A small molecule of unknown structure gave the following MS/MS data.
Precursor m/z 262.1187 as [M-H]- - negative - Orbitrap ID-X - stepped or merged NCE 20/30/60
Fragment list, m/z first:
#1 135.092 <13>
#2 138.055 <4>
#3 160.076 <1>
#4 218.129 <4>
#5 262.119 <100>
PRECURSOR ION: C13H16N3O3-
FRAGMENTS: 218.129 C12H16N3O-, 138.055 C7H8NO2-, 135.092 C8H11N2-
FORMULA: C13H17N3O3
GROUPS: carboxylic acid, lactam, pyrazole
SMILES: Cc1c(C2C(C(=O)O)CC(=O)N2C2CC2)cnn1C
